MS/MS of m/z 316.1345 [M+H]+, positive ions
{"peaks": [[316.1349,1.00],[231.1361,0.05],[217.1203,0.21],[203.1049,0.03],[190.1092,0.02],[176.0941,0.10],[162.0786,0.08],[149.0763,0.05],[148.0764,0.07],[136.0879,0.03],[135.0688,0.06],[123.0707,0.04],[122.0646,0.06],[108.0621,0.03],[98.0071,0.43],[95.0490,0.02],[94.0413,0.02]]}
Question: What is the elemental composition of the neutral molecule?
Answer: C14H17N7S
Question: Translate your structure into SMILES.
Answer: Cc1nc2cncc(N3CCN(Cc4cncs4)CC3)n2n1
Question: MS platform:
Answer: Bruker timsTOF Pro 2
Question: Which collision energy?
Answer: stepped 20/40/60 eV
Question: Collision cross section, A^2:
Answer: 179.6
